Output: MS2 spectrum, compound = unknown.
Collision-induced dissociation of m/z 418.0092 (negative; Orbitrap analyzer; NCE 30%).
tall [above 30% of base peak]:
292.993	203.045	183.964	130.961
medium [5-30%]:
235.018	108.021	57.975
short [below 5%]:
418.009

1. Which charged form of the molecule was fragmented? [M-H]-
2. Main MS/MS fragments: 183.964 C5H2N3OS2-, 130.961 C2HN3S2-
3. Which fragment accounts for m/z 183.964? C5H2N3OS2-
4. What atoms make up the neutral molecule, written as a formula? C18H14ClN3O3S2
5. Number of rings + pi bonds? 13
6. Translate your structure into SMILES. O=C(Nc1nnc(SCc2ccccc2Cl)s1)C1COc2ccccc2O1
